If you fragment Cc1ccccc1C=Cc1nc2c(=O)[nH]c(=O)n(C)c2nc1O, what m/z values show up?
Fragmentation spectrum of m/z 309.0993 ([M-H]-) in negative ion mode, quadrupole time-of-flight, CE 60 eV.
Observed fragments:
{(79.0302, 0.168)|(115.0553, 1.000)|(129.0714, 0.198)|(133.9996, 0.501)|(140.0519, 0.141)|(154.0666, 0.517)|(157.0659, 0.485)|(181.0792, 0.220)|(205.0653, 0.231)|(206.0717, 0.504)|(208.0517, 0.205)|(211.0865, 0.142)|(221.0724, 0.150)|(222.0672, 0.517)|(239.0821, 0.551)|(266.0927, 0.551)}
CCS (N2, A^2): 176.2
